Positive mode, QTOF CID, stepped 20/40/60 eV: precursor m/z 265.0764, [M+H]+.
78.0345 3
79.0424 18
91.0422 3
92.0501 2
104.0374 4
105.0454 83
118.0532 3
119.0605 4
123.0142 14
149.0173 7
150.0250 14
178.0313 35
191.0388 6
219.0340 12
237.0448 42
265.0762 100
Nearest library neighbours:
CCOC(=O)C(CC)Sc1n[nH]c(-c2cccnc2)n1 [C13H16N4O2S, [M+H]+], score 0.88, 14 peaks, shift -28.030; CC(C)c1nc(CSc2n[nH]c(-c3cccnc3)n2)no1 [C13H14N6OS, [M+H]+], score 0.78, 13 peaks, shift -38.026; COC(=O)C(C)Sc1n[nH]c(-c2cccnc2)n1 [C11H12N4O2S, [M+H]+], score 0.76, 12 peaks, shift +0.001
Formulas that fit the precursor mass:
C11H12N4O2S (+3.9 ppm), C10H16O6S (+9.0 ppm), C14H14FO2P (-9.2 ppm); 32 CHNOPSFCl formulas within 10 ppm
Provide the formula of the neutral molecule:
C11H12N4O2S
Deduce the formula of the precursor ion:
C11H13N4O2S+
Assign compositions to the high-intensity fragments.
237.0448 C9H9N4O2S+; 219.0340 C9H7N4OS+; 79.0424 C5H5N+
What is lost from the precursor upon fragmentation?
C2H4 (ethylene) to 237.0448, C2H6O (ethanol) to 219.0340
Q: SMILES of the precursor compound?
CCOC(=O)CSc1n[nH]c(-c2cccnc2)n1
